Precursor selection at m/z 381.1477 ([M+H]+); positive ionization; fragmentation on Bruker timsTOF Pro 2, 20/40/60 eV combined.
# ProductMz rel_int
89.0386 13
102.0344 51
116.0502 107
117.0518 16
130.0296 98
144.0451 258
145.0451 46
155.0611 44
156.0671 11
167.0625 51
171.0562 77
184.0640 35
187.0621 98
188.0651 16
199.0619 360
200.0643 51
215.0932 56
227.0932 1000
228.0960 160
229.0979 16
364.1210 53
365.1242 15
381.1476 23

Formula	C19H17FN6O2
Smiles	CCn1c(=O)c2ccccc2n2c(CNc3ccc(C(N)=O)c(F)c3)nnc12
